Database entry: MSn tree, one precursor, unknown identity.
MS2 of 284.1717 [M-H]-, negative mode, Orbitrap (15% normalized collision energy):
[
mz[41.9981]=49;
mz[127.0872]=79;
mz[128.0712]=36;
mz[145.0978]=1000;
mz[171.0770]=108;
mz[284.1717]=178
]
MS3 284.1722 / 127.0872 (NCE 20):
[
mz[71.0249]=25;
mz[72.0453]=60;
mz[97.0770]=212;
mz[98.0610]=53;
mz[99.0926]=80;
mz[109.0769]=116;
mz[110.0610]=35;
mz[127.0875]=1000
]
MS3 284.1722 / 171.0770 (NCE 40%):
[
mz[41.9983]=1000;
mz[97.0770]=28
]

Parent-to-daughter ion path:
C12H22N5O3-, minus C6H11N3O2 gives C6H11N2O-
C12H22N5O3-, minus C5H11N3 gives C7H11N2O3-
Formula: C12H23N5O3
Name: DiZPK
Smiles: CC1(CCCNC(=O)NCCCCC(N)C(=O)O)N=N1
